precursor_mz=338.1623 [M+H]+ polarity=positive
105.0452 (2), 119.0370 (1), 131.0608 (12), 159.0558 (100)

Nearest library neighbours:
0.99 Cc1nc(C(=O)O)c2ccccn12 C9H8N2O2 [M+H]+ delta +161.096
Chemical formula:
C18H19N5O2
Determine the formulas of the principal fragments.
159.0558 C9H7N2O+; 131.0608 C8H7N2+
Precursor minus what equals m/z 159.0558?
C9H13N3O
Give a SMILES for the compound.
Cc1nc(C(=O)N2CCCC2c2noc(C3CC3)n2)c2ccccn12
Instrument:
Bruker timsTOF Pro 2
Collision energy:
40 eV
CCS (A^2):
180.6
